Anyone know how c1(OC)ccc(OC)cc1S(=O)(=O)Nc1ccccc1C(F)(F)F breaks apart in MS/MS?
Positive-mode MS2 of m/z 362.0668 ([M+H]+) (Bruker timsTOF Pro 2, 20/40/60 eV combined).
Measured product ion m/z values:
moz 77.039 | relInt 76; moz 79.055 | relInt 17; moz 92.026 | relInt 39; moz 94.042 | relInt 19; moz 95.050 | relInt 10; moz 107.050 | relInt 51; moz 109.066 | relInt 65; moz 123.045 | relInt 56; moz 125.060 | relInt 10; moz 137.061 | relInt 79; moz 138.068 | relInt 100; moz 141.039 | relInt 7; moz 153.055 | relInt 15; moz 201.022 | relInt 45
Ion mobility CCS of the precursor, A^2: 171.8
